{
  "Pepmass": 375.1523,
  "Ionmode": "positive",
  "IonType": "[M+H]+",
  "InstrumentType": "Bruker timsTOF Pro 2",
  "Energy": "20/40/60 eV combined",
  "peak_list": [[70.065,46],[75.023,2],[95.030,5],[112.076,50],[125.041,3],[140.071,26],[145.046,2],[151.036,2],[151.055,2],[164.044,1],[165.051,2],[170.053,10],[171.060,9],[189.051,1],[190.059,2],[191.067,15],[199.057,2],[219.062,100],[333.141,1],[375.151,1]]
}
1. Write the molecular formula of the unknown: C20H20F2N2O3
2. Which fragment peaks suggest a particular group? 70.065 = pyrrolinium (proline/pyrrolidine immonium)
3. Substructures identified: amide; benzene ring; pyrrolidine; aryl fluoride
4. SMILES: C1CC(C(=O)NCc2ccc(Oc3ccccc3F)c(F)c2)N(C(C)=O)C1
